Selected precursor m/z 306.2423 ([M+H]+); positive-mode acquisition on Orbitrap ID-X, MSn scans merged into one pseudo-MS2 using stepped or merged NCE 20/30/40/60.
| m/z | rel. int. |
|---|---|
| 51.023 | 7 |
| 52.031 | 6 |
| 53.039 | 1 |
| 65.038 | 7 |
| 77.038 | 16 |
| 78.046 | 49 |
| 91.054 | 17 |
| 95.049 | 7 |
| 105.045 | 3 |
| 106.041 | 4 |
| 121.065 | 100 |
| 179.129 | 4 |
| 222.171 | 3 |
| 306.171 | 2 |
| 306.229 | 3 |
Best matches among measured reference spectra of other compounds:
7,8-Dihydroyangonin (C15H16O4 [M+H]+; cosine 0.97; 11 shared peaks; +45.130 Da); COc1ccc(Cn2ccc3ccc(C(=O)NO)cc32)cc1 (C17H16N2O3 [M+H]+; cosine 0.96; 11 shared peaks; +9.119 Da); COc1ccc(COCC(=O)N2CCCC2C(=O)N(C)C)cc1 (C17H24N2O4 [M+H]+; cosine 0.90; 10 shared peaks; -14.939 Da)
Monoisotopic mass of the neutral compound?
305.2355
Formula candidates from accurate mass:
C14H32ClN5 (+1.3 ppm), C19H31NO2 (-1.5 ppm), C12H28FN7O (+3.6 ppm), C12H31N7S (-3.7 ppm)
Which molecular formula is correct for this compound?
C19H31NO2
Annotated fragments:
121.065 C8H9O+, 91.054 C7H7+, 78.046 C6H6+, 77.038 C6H5+, 51.023 C4H3+
Precursor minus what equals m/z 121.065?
C11H23NO
Substructure-indicative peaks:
121.065 = methoxybenzyl, 91.054 = benzyl/tropylium, 77.038 = phenyl
Structure, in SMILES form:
CC(C)C1CC(NCc2ccc(OC)cc2)CC(C(C)C)O1
